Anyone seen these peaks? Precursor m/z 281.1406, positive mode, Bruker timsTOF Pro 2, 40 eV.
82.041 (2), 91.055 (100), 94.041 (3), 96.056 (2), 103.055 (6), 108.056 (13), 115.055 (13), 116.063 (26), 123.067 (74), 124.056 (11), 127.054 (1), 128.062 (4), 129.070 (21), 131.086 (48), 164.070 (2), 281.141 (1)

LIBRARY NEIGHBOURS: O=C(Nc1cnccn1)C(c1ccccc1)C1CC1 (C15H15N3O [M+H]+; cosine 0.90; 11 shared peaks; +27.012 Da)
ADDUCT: [M+H]+
NEUTRAL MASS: 280.1324
FORMULA: C16H16N4O
FRAGMENTS: 131.086 C10H11+, 129.070 C10H9+, 123.067 C5H7N4+, 116.063 C9H8+, 115.055 C9H7+, 103.055 C8H7+, 91.055 C7H7+
DIAGNOSTIC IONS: 91.055 = benzyl/tropylium
SMILES: Cn1ccnc1-c1noc(CC2CC2c2ccccc2)n1
